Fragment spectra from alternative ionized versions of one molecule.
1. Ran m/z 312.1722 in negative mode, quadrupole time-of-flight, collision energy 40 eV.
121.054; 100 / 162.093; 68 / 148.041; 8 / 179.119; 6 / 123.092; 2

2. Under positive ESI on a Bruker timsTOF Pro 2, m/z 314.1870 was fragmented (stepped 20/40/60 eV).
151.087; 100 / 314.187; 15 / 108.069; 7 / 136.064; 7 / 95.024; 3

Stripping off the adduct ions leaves 313.1795 from 312.1722 as [M-H]-; 313.1797 from 314.1870 as [M+H]+.
Chemical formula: C18H23N3O2. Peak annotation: from the [M+H]+ precursor, 151.087 C8H11N2O+, 136.064 C7H8N2O+, 108.069 C6H8N2+, 95.024 C4H3N2O+. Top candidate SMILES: n1[nH]c(C(=O)N2CC(C)Oc3cc(C)ccc32)cc1C(C)(C)C.
